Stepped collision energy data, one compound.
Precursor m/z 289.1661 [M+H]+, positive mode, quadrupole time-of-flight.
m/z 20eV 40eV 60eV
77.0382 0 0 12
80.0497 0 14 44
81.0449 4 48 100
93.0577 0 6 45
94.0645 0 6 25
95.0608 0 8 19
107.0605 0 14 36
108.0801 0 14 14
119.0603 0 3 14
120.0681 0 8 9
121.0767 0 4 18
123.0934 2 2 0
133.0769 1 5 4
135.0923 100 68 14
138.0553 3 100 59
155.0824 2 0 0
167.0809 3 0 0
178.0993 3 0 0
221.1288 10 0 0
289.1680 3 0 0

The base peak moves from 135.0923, C8H11N2+, at the lowest energy to 81.0449, C4H5N2+, at the highest.
Q: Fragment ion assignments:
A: 221.1288 C12H17N2O2+, 138.0553 C7H8NO2+, 135.0923 C8H11N2+, 121.0767 C7H9N2+, 119.0603 C7H7N2+, 108.0801 C7H10N+, 107.0605 C6H7N2+, 95.0608 C5H7N2+
Q: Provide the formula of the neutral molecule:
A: C15H20N4O2
Q: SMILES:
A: CC(C)c1cc(C(=O)N2CCCCC2c2cn[nH]c2)no1
